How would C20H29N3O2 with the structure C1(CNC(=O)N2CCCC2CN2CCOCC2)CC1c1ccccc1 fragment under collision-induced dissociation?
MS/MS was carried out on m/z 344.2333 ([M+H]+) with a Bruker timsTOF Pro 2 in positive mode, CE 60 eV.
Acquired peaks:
67.055 : 2 = C5H7+
82.065 : 4 = C5H8N+
84.081 : 100 = C5H10N+
91.055 : 90 = C7H7+
100.076 : 9 = C5H10NO+
103.055 : 5 = C8H7+
112.076 : 4 = C6H10NO+
115.055 : 9 = C9H7+
116.063 : 20 = C9H8+
127.087 : 15 = C6H11N2O+
128.063 : 4 = C10H8+
129.070 : 14 = C10H9+
131.086 : 33 = C10H11+
CCS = 181.9
